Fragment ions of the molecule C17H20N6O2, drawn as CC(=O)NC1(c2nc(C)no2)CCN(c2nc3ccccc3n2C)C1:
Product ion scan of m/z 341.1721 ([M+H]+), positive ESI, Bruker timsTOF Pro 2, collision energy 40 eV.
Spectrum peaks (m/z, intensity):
[
148.087 ... 51
160.088 ... 100
172.088 ... 36
198.103 ... 87
200.119 ... 56
215.130 ... 73
216.122 ... 17
226.099 ... 21
239.130 ... 30
257.141 ... 21
299.162 ... 29
341.173 ... 15
]
